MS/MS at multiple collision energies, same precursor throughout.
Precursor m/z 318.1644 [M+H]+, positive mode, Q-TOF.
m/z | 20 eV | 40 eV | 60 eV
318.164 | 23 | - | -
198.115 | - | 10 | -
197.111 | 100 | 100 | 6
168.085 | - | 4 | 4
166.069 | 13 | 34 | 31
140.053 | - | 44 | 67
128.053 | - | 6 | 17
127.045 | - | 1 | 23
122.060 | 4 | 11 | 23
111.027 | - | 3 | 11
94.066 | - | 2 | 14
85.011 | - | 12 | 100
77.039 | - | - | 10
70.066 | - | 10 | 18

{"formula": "C17H23N3OS", "smiles": "CCc1nc2c(s1)C(N(C)C(=O)c1[nH]c(C)cc1C)CCC2"}
